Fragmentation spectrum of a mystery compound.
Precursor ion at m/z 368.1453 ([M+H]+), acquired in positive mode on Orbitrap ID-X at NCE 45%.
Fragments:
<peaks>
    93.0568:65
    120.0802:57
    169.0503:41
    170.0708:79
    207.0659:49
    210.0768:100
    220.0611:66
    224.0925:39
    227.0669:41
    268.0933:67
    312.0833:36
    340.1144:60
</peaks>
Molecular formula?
C17H17N7O3
Identify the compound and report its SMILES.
CCOC(=O)Cc1nnc2c(N(CC)c3ccccc3)nc3nonc3n12
